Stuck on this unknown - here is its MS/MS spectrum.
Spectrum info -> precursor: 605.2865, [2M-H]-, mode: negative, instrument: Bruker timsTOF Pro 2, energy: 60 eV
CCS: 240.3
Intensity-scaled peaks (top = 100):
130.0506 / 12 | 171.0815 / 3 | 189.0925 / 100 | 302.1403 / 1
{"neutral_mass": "303.1471", "precursor_ion": "C34H41N2O8-", "formula": "C17H21NO4", "groups": "carboxylic acid, amide, benzene ring, morpholine", "smiles": "O=C(O)C1COCCN1C(=O)CC1CCc2ccccc2C1", "name": "4-[2-(1,2,3,4-tetrahydronaphthalen-2-yl)acetyl]morpholine-3-carboxylic acid"}
